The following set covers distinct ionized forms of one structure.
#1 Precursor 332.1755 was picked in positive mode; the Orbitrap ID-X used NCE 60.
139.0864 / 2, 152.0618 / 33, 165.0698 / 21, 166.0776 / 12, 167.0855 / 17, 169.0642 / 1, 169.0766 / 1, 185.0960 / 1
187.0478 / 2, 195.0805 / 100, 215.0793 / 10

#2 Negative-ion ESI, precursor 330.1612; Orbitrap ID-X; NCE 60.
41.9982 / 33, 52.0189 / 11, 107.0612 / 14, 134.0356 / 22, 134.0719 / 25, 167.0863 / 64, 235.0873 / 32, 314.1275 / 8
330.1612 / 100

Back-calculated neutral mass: 331.1682 from 332.1755 as [M+H]+, 331.1685 from 330.1612 as [M-H]-.
MolecularFormula: C21H21N3O
Key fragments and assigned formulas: from the [M+H]+ precursor, 195.0805 C14H11O+; 167.0855 C13H11+; 166.0776 C13H10+; 165.0698 C13H9+
Report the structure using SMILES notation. Cn1nc2c(c1NC(=O)c1ccc(Cc3ccccc3)cc1)CCC2
